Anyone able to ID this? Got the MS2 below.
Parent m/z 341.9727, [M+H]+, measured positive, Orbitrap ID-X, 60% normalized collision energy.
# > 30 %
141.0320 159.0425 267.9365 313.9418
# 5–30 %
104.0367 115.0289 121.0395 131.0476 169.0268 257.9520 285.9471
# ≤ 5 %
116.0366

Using [M+H]+, the arithmetic 341.9727 - 1.0073 gives 340.9654 Da for M.
Elemental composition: C11H8IN3O2, -2.1 ppm, RDBE 9.
Going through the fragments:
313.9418 C9H5IN3O2+, loss of ethylene (C2H4)
285.9471 C8H5IN3O+, loss of C3H4O
267.9365 C8H3IN3+, loss of C3H6O2
169.0268 C9H3N3O+, loss of C2H6IO
159.0425 C8H5N3O+, loss of C3H4IO
141.0320 C8H3N3+, loss of C3H6IO2
Substructures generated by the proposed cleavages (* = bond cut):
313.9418 *OC(=O)c1nc2c(C#N)cccn2c1I
267.9365 *c1nc2c(C#N)cccn2c1I
169.0268 *C(=O)c1nc2c(C#N)cccn2c1*
141.0320 *c1nc2c(C#N)cccn2c1*
With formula C11H8IN3O2, the structure that explains the spectrum is CCOC(=O)c1nc2c(C#N)cccn2c1I.
